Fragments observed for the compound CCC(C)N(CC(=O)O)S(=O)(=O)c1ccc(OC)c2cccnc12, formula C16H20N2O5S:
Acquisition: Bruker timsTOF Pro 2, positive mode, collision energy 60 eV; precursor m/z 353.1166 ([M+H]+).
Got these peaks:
77.038[65] [C6H5+], 89.039[31], 91.054[58], 101.039[51], 103.041[39], 103.054[140], 104.052[35] [C4H10NS+], 114.034[21] [C8H4N+], 115.042[185] [C8H5N+], 117.057[92] [C8H7N+], 118.065[66] [C8H8N+], 128.050[179] [C9H6N+], 130.065[55] [C9H8N+], 131.037[200], 143.037[765], 146.060[999] [C9H8NO+], 158.060[755] [C10H8NO+], 174.055[407], 206.027[30] [C10H8NO2S+]
